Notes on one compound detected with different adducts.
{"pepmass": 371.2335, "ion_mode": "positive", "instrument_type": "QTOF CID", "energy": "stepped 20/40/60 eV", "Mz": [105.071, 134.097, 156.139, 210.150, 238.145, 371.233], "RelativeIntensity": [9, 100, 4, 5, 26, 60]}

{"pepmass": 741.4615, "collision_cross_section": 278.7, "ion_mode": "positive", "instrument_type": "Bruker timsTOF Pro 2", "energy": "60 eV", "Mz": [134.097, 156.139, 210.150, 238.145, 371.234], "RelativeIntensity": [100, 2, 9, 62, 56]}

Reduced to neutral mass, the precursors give 370.2262 from 371.2335 as [M+H]+; 370.2271 from 741.4615 as [2M+H]+.
Formula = C22H30N2O3
Fragments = from the [M+H]+ precursor, 238.145 C13H20NO3+, 210.150 C12H20NO2+, 156.139 C9H18NO+, 134.097 C9H12N+, 105.071 C8H9+
Smiles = Cc1cccc(N2CC(C(=O)N3CCC(C4CCOC4)CC3)CC2=O)c1C
